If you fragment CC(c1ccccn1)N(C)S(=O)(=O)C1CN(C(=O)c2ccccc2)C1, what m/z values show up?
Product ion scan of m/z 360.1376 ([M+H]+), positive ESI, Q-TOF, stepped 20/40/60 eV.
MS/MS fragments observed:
77.0386:14.6 78.0338:11.6 105.0339:39.1 106.0654:100.0 135.0925:4.3 137.1080:7.0 149.1080:7.6 175.1240:5.5 177.1393:7.8 224.0382:14.4 296.1762:7.6 360.1382:17.8
CCS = 177.0
